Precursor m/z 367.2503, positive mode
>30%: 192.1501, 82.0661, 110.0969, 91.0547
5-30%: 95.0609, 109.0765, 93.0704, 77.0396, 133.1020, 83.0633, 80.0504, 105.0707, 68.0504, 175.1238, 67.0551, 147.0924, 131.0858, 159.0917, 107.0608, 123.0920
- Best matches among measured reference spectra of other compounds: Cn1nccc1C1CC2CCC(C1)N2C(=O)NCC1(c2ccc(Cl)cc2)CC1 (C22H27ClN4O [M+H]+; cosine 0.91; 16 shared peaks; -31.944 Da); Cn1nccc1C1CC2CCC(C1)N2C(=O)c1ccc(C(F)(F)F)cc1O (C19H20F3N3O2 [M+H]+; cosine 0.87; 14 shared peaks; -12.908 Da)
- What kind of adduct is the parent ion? [M+H]+
- Possible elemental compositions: C21H35ClN2O (-2.1 ppm), C22H30N4O (+2.9 ppm), C14H34N6O3S (+4.7 ppm), C16H35ClN4O3 (+8.9 ppm); 26 CHNOPSFCl formulas within 10 ppm
- Proposed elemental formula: C22H30N4O
- Major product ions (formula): 192.1501 C11H18N3+; 110.0969 C7H12N+; 82.0661 C5H8N+
- Assign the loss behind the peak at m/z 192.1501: C11H13NO
- SMILES: Cc1ccc(CCNC(=O)N2C3CCC2CC(c2ccnn2C)C3)c(C)c1
- Instrument: Bruker timsTOF Pro 2
- Energy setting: 60 eV
- Collision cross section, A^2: 184.2
